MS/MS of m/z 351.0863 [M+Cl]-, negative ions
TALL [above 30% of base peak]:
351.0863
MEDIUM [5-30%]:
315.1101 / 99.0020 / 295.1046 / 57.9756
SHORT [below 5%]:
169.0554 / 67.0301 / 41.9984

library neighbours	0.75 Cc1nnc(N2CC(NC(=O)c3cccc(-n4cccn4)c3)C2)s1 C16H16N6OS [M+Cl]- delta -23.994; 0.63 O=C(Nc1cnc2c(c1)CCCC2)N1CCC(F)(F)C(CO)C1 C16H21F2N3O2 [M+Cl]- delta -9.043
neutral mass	316.1169
formula	C13H18F2N4OS
smiles	Cc1nnc(N2CC(NC(=O)C3CCC(F)(F)CC3)C2)s1
instrument	Orbitrap ID-X, MSn scans merged into one pseudo-MS2
collision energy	NCE 15/20/40/60 merged
